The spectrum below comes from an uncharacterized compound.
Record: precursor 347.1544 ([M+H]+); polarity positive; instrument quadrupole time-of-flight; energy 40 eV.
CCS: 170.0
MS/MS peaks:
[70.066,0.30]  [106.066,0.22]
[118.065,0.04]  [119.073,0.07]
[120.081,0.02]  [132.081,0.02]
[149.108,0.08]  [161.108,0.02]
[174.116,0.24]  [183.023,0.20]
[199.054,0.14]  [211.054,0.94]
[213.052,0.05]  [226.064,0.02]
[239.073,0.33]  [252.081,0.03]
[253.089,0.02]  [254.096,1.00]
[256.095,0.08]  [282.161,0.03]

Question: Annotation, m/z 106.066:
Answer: C7H8N+
Question: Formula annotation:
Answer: C17H22N4O2S
Question: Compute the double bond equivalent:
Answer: 9
Question: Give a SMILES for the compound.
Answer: NS(=O)(=O)c1ccc(N2CCN(CCc3ccncc3)CC2)cc1
